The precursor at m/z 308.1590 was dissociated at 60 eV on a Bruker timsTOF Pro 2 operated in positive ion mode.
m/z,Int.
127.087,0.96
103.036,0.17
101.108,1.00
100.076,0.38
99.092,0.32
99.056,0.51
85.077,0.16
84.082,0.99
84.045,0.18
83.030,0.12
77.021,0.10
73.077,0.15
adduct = [M+H]+
formula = C13H20F3N3O2
smiles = CC(=O)N1CCCN(C(=O)NCC2(C(F)(F)F)CC2)CC1
name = 4-acetyl-N-{[1-(trifluoromethyl)cyclopropyl]methyl}-1,4-diazepane-1-carboxamide
